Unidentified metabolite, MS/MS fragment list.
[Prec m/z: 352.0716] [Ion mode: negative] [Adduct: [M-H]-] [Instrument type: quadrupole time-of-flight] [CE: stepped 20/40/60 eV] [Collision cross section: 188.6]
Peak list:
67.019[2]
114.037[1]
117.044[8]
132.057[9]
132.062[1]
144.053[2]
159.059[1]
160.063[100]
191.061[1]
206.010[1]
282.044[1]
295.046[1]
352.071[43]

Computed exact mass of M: 353.0792
PRECURSOR_FORMULA: C16H11ClN7O-
Give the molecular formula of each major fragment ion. 160.063 C7H6N5-
Assignment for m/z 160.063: C7H6N5-
Precursor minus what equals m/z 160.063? C9H5ClN2O
Assigned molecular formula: C16H12ClN7O
How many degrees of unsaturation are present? 14
What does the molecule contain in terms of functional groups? benzene ring, pyridine, aryl chloride
Suggested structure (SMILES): Clc1ccc(-c2noc(Cn3nnnc3Cc3ccccn3)n2)cc1
